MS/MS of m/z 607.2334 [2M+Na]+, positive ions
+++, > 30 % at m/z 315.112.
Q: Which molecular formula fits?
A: C15H17FN2O3
Q: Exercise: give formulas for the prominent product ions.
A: 315.112 C15H17FN2NaO3+
Q: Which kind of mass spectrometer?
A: Bruker timsTOF Pro 2
Q: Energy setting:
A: 40 eV
Q: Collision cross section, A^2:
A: 244.0
